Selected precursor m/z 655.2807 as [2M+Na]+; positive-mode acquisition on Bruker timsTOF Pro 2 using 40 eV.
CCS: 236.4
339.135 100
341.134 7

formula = C14H24N2O4S
